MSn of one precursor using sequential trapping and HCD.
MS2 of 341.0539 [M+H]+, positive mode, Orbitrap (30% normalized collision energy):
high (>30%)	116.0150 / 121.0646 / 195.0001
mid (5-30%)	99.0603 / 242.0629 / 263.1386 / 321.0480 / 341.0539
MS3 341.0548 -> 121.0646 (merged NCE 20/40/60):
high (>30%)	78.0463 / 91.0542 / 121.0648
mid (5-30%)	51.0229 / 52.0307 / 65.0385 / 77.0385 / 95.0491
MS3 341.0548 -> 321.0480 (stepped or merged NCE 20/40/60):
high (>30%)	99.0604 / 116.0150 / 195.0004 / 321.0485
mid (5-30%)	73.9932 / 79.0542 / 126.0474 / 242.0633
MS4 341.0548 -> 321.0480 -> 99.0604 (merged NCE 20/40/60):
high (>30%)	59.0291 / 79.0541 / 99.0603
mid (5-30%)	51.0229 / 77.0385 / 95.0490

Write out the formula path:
C10H15F2N4O3S2+ -(FH)-> C10H14FN4O3S2+ -(C4H6N4O3S2)-> C6H8F+
1. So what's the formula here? C10H14F2N4O3S2
2. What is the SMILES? CS(=O)(=O)Nc1nnc(NC(=O)C2CCCC(F)(F)C2)s1
